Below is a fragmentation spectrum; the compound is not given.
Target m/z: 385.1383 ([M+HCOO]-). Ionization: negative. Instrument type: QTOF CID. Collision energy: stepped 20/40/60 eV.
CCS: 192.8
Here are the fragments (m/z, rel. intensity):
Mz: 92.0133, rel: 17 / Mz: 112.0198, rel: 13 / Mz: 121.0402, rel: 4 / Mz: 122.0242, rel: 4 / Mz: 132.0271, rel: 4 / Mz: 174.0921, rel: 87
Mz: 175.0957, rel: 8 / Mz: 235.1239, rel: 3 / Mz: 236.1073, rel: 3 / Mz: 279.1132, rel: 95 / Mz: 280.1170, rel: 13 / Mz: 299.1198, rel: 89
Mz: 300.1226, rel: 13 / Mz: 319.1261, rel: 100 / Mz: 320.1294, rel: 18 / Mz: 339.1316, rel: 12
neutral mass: 340.1399
precursor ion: C18H20F3N2O4-
neutral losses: CH2O2 (formic acid from the adduct) to 339.1316
formula: C17H19F3N2O2
smiles: C1CC1(Cc1ccccc1)C(=O)N1CC(C(N)=O)C(C(F)(F)F)C1
